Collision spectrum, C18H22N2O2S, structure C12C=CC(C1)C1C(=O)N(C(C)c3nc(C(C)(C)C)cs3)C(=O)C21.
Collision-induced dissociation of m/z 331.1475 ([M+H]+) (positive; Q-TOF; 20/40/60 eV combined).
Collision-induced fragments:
major [>30%] at m/z 168.085 [C9H14NS+] 265.101 [C13H17N2O2S+] 331.148 [C18H23N2O2S+].
moderate [5-30%] at m/z 124.040 [C6H6NO2+] 152.054 [C8H10NS+] 153.061 [C8H11NS+] 170.081 267.099.
minor [<5%] at m/z 112.022 [C5H6NS+] 138.038 [C7H8NS+].
